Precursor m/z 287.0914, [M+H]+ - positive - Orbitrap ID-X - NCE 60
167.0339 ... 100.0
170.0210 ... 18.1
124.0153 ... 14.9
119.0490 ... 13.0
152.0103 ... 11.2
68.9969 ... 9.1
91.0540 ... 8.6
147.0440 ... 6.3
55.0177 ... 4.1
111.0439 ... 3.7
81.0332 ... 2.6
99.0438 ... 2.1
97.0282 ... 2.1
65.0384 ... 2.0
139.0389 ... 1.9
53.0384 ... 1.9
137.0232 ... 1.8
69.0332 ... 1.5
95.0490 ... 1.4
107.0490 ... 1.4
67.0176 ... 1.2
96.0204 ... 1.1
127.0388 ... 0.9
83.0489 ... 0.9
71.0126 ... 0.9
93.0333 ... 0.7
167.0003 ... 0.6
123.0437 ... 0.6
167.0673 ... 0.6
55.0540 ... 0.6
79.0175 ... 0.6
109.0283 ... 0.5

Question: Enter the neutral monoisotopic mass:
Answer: 286.0841
Question: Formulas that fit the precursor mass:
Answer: C16H14O5 (0.0 ppm), C12H10F4N4 (-0.1 ppm), C9H20ClN2O4P (-2.8 ppm), C11H14F4O4 (+4.6 ppm), C17H15FOS (+4.8 ppm); 22 CHNOPSFCl formulas within 5 ppm
Question: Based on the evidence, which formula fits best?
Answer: C16H14O5
Question: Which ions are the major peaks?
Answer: 167.0339 C8H7O4+; 152.0103 C7H4O4+; 124.0153 C6H4O3+; 119.0490 C8H7O+; 91.0540 C7H7+
Question: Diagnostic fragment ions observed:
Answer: 147.0440 = coumaroyl acylium; 91.0540 = benzyl/tropylium
Question: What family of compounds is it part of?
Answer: Phenylpropanoids and polyketides / Linear 1,3-diarylpropanoids
Question: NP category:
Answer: Shikimates and Phenylpropanoids > Flavonoids > Chalcones
Question: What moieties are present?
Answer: ketone, phenol, methoxy, benzene ring
Question: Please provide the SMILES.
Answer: COc1cc(O)cc(O)c1C(=O)C=Cc1ccc(O)cc1
Question: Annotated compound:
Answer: Helichrysetin
